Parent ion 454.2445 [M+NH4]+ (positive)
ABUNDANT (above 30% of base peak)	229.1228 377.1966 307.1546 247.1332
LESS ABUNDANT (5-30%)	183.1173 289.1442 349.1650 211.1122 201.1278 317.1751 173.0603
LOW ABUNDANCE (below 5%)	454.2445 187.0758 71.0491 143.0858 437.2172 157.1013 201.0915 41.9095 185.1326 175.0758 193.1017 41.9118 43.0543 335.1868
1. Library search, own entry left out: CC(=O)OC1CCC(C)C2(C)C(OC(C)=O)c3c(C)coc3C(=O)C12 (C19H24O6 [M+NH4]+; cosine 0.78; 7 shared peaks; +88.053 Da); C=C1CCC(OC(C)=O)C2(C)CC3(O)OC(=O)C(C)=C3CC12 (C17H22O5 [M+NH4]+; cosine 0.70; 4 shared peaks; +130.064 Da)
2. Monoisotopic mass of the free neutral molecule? 436.2097
3. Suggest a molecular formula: C23H32O8
4. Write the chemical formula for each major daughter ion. 377.1966 C21H29O6+; 307.1546 C17H23O5+; 229.1228 C15H17O2+
5. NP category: Terpenoids / Sesquiterpenoids / Germacrane sesquiterpenoids
6. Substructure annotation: ester, lactone
7. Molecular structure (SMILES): C=C1C(=O)OC2CC(COC(=O)C(C)C)=C(C(C)CCCOC(C)=O)C(OC(C)=O)C12
8. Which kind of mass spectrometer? Orbitrap ID-X
9. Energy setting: NCE 15%
